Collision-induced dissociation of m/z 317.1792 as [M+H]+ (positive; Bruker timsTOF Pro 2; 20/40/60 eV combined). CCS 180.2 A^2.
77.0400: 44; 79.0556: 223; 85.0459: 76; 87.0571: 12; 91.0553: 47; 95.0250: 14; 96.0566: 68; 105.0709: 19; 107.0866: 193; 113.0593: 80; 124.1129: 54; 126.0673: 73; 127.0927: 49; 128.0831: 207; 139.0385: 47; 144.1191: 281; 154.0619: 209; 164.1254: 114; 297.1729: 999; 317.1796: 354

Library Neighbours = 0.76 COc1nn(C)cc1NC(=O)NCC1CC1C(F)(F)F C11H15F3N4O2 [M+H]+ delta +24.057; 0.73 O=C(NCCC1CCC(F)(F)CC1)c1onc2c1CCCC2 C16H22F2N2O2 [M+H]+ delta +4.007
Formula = C14H22F2N4O2
Fragments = 297.1729 C14H22FN4O2+, 154.0619 C6H8N3O2+, 144.1191 C8H15FN+
Neutral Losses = FH (hydrogen fluoride) to 297.1729
Smiles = COc1nn(C)cc1NC(=O)NCCC1CCC(F)(F)CC1
